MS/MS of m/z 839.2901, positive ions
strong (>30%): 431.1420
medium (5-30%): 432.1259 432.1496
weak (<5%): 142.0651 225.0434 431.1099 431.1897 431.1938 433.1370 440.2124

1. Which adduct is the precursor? [2M+Na]+
2. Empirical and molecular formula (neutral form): C23H24N2O3S
3. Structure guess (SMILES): O=S(C)(=O)Nc1ccc(C(=O)NC(C)C(c2ccccc2)c2ccccc2)cc1
4. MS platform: Bruker timsTOF Pro 2
5. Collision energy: 60 eV
6. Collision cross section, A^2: 288.3
